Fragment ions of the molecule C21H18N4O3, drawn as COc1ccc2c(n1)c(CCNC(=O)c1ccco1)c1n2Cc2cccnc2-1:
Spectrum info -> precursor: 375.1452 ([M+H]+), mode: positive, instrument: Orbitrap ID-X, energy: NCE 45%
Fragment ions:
strong (>30%): 249.090 264.114
